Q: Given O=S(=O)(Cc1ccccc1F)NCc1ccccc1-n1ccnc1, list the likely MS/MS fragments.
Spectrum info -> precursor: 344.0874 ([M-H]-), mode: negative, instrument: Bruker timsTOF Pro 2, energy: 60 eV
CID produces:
92.050 ... 1000
63.962 ... 569 = O2S-
116.051 ... 341
77.965 ... 323 = NO2S-
141.045 ... 308 = C9H5N2-
109.045 ... 288
170.073 ... 283 = C10H8N3-
143.060 ... 213 = C9H7N2-
168.056 ... 194
144.063 ... 150
221.083 ... 94
184.050 ... 43
